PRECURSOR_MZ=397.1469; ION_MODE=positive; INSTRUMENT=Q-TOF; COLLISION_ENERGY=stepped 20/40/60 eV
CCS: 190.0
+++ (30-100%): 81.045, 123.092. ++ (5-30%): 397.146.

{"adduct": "[M+H]+", "formula": "C18H25ClN4O2S", "precursor_ion": "C18H26ClN4O2S+", "fragments": "123.092 C7H11N2+, 81.045 C4H5N2+", "smiles": "CCCn1cc(CN2CCCN(S(=O)(=O)c3ccccc3Cl)CC2)cn1"}
